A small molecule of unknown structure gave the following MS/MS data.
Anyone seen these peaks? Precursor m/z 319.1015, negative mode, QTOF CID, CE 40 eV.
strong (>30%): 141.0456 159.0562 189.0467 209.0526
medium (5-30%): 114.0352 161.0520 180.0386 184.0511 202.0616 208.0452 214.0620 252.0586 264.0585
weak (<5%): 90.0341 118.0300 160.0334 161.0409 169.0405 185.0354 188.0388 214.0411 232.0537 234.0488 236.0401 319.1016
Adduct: [M-H]-
Formula: C15H14F2N4O2
Name: N-(2-cyano-2-methylethyl)-3-[3-(difluoromethoxy)phenyl]-1H-pyrazole-4-carboxamide
Smiles: C(=O)(NCC(C)C#N)c1c[nH]nc1-c1cccc(OC(F)F)c1
